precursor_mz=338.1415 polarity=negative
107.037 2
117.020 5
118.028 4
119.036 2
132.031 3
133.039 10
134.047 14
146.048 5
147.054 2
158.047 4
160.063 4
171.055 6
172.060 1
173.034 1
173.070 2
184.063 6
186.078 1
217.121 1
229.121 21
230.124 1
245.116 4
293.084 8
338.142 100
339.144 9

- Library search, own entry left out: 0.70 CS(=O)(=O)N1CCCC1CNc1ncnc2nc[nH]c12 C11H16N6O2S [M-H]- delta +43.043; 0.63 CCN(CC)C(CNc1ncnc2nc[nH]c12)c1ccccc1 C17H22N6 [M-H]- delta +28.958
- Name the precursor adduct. [M-H]-
- Top-ranked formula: C13H21N7O2S
- Molecular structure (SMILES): CN(C)S(=O)(=O)N1CCCCC1CNc1ncnc2nc[nH]c12
- Which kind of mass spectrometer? Bruker timsTOF Pro 2
- CE: stepped 20/40/60 eV
- CCS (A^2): 174.0
